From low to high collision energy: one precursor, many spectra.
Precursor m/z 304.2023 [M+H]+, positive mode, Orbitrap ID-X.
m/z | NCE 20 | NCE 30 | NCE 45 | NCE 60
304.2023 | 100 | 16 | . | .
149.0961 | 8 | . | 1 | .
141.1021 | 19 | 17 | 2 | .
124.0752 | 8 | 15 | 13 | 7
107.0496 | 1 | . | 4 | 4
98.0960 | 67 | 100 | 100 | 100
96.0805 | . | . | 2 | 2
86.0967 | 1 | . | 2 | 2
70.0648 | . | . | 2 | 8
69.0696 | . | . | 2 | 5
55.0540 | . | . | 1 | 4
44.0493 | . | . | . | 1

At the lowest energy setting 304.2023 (C17H26N3O2+) is the base peak; at the highest, 98.0960 (C6H12N+) is.
Fragments	141.1021 C7H13N2O+; 124.0752 C7H10NO+; 98.0960 C6H12N+
Formula	C17H25N3O2
Smiles	CCCOc1ccc(C=NNC(=O)CN2CCCCC2)cc1
